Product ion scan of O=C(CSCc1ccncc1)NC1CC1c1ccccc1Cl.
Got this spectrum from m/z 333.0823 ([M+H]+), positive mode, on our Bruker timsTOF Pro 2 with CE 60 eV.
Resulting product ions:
strong (>30%): 124.0222 [C6H6NS+] 80.0498 [C5H6N+]
medium (5-30%): 125.0184 116.0625 [C9H8+] 115.0547 [C9H7+]
weak (<5%): 168.0575 [C9H11ClN+] 132.0808 [C9H10N+] 93.0586 [C6H7N+]
Collision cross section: 168.3
